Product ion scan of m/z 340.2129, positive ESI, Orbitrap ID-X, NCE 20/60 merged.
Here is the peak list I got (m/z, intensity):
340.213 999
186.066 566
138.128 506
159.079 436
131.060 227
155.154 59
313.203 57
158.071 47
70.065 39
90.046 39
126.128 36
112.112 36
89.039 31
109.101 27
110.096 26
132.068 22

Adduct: [M+H]+
Candidate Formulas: C15H30FNO6 (-0.3 ppm), C19H33NS2 (+0.5 ppm), C19H25N5O (-0.8 ppm), C16H26FN5O2 (-4.2 ppm); 10 CHNOPSFCl formulas within 5 ppm
Formula: C19H25N5O
Precursor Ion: C19H26N5O+
Fragments: 313.203 C18H25N4O+, 186.066 C10H8N3O+, 159.079 C9H9N3+, 155.154 C9H19N2+, 138.128 C9H16N+
Rdbe: 10
Groups: amide, secondary amine, benzene ring, piperidine
Smiles: O=C(Cc1ccc(-n2cnnc2)cc1)N1CCC2(CCNCC2)CC1
